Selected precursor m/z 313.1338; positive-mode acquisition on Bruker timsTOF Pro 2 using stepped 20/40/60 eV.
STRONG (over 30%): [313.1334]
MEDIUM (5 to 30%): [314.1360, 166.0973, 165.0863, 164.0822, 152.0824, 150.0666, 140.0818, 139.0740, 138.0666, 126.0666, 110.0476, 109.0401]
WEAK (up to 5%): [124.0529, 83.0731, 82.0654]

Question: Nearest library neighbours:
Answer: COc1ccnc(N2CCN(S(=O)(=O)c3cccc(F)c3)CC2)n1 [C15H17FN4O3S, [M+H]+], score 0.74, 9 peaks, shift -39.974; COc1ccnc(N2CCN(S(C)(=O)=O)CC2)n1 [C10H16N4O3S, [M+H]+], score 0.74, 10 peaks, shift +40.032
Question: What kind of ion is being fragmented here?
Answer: [M+H]+
Question: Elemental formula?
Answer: C13H20N4O3S
Question: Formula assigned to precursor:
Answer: C13H21N4O3S+
Question: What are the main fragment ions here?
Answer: 152.0824 C7H10N3O+; 126.0666 C5H8N3O+; 109.0401 C5H5N2O+
Question: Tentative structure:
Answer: COc1ccnc(N2CCCN(S(=O)(=O)C3CC3)CC2)n1
